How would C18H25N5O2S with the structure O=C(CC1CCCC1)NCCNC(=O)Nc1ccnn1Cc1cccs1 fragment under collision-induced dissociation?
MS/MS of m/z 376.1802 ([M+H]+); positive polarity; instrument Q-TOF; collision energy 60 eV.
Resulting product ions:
# S, over 30%
97.0113 [C5H5S+]
# M, 5 to 30%
96.0564 [C4H6N3+] / 154.1237 [C9H16NO+]
